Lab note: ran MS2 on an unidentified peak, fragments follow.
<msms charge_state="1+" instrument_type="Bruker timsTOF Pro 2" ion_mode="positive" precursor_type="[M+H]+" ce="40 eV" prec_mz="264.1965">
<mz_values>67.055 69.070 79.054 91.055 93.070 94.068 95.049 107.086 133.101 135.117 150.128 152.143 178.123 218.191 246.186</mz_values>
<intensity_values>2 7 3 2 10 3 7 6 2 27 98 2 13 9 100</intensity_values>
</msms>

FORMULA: C16H25NO2
SMILES: O=C(N1CC2CC3CC(C2)CC1C3)C1(O)CCCC1
